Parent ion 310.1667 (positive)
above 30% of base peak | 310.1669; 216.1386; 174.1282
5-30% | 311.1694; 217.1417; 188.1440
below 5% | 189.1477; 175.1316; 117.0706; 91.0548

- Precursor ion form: [M+H]+
- Monoisotopic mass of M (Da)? 309.1590
- Provide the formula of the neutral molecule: C17H19N5O
- Can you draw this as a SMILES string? c1ccccc1CC1CCN(C(=O)Cn2cnc(C#N)n2)CC1
- Proper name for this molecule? 1-[2-(4-benzylpiperidin-1-yl)-2-oxoethyl]-1H-1,2,4-triazole-3-carbonitrile
- MS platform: Bruker timsTOF Pro 2
- Collision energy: 20 eV
- CCS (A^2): 184.5
